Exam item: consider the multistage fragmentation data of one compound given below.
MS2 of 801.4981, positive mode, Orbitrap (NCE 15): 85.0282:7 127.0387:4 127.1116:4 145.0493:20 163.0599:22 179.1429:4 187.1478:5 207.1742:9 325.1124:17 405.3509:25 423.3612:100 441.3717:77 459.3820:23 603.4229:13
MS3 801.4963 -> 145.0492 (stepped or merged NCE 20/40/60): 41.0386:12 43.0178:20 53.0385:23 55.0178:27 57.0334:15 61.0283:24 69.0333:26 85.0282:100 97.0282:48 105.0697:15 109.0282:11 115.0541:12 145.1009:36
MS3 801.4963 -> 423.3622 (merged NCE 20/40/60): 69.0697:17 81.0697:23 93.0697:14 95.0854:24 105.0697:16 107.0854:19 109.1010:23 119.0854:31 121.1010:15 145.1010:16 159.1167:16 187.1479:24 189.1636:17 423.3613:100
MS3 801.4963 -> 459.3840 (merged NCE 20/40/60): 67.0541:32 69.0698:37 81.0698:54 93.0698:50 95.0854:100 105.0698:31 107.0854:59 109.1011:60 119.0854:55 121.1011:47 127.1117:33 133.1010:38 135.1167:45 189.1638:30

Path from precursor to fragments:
C42H73O14+ -(C36H64O10)-> C6H9O4+
C42H73O14+ -(C12H26O13)-> C30H47O+
C42H73O14+ -(C12H22O11)-> C30H51O3+
Adduct	[M+H]+
Formula	C42H72O14
Smiles	C1(C(C)CCC(OC2OC(COC3OC(CO)C(O)C(O)C3O)C(O)C(O)C2O)C(C)(C)O)CCC2(C)C3CC=C4C(CCC(O)C4(C)C)C3(C)C(O)CC12C
Name	Mogroside IIA1
